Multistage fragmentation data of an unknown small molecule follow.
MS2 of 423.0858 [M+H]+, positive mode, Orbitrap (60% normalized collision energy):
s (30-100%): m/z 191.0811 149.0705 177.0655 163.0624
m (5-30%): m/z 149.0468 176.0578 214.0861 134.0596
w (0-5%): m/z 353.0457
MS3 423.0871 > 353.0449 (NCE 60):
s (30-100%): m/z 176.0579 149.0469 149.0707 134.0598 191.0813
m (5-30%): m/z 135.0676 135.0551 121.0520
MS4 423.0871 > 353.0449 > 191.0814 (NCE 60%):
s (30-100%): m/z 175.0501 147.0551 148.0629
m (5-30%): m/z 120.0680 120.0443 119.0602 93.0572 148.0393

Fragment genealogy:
C20H21Cl2N2O4+ -(C4H6O)-> C16H15Cl2N2O3+ -(C6H4Cl2O)-> C10H11N2O2+
Question: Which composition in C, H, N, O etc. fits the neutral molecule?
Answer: C20H20Cl2N2O4
Question: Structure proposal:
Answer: CN1C(=O)C(C)(C)COc2cc(NC(=O)COc3ccc(Cl)cc3Cl)ccc21
